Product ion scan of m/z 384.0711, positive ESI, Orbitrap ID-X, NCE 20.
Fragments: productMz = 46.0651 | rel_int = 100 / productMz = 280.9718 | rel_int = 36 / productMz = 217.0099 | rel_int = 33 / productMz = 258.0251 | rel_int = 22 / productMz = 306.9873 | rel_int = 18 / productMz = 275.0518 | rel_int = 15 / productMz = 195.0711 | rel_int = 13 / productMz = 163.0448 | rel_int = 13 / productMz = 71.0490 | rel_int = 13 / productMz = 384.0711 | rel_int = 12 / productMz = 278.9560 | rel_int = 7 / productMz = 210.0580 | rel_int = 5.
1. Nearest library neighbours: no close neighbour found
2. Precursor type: [M+H]+
3. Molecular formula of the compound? C12H21N3O5S3
4. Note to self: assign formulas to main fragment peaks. 280.9718 C7H9N2O4S3+; 217.0099 C7H9N2O2S2+; 46.0651 C2H8N+
5. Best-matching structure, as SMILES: CCNC1CN(CCCOC)S(=O)(=O)c2sc(S(N)(=O)=O)cc21
6. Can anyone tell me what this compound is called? Brinzolamide
